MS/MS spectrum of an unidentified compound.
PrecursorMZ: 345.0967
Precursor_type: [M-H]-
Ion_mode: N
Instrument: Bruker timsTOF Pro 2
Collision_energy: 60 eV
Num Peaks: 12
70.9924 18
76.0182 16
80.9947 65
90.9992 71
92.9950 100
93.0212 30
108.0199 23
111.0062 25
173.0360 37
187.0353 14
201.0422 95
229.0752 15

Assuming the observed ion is [M-H]-, M is 345.0967 + 1.0073 = 346.1040 Da.
Of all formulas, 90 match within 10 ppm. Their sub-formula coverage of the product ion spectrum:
C17H13F3N4O -0.5 ppm, 93%
C13H20FN4O2PS +3.2 ppm, 100%
C14H14F4N4O2 -3.8 ppm, 100%
Fragment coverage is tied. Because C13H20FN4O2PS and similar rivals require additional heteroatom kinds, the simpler C14H14F4N4O2 is chosen (-3.8 ppm; RDBE 8).
What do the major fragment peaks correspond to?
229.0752 C11H9N4O2-, loss of C3H4F4
201.0422 C9H5N4O2-, loss of C5H8F4
111.0062 C3H2F3O-, loss of C11H11FN4O
108.0199 C4H2N3O-, loss of C10H11F4NO
92.9950 C3F3-, loss of C11H13FN4O2
80.9947 C2F3-, loss of C12H13FN4O2
76.0182 C5H2N-, loss of C9H11F4N3O2
Fragment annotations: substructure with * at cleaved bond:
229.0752 *Oc1ccc(C(=O)Nc2cnn(CC)c2)cn1
201.0422 *Oc1ccc(C(=O)Nc2cnn(*)c2)cn1
108.0199 *C(=O)Nc1cnn(*)c1
76.0182 *c1ccc(*)nc1
The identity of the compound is CCn1cc(NC(=O)c2ccc(OCC(F)(F)C(F)F)nc2)cn1, formula C14H14F4N4O2.
